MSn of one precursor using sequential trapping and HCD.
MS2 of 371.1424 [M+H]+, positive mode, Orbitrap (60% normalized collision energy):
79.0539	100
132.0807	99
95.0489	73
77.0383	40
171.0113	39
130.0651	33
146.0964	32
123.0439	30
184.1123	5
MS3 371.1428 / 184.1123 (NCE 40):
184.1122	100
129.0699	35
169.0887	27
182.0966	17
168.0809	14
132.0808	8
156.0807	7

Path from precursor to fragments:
C20H23N2O3S+, minus C7H9NO3S gives C13H14N+
1. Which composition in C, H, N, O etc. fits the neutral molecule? C20H22N2O3S
2. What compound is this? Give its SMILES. COc1ccccc1S(=O)(=O)NCC#CCN1CCc2ccccc2C1
